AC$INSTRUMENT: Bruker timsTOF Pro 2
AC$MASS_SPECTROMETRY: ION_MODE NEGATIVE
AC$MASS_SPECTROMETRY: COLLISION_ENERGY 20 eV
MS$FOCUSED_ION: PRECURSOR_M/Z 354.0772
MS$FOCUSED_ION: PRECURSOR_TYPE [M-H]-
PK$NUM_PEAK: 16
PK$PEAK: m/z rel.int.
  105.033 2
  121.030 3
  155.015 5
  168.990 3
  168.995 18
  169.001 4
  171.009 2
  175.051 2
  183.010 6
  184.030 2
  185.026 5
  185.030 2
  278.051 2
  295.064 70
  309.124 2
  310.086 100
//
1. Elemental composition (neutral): C14H17N3O6S
2. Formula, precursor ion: C14H16N3O6S-
3. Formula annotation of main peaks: 310.086 C13H16N3O4S-, 168.995 C7H5O3S-
4. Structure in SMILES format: COc1ccc(S(=O)(=O)Nc2cn(C)nc2OC)cc1CC(=O)O
